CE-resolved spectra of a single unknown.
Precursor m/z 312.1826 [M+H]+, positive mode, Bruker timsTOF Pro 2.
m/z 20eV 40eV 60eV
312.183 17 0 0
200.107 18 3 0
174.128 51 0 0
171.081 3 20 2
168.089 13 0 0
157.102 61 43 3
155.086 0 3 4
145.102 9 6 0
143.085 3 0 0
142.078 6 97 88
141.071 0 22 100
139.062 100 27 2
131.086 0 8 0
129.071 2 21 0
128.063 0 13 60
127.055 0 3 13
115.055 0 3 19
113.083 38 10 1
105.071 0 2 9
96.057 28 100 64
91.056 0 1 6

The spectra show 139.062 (C5H7N4O+) as the strongest signal at low energy, with 141.071 (C11H9+) taking its place at high energy.
Fragments	200.107 C13H14NO+, 174.128 C12H16N+, 171.081 C12H11O+, 168.089 C6H10N5O+, 157.102 C12H13+, 142.078 C11H10+, 141.071 C11H9+, 139.062 C5H7N4O+
Formula	C17H21N5O
Smiles	Cc1cccc(C2=CCN(C(=O)NCc3ncn(C)n3)CC2)c1
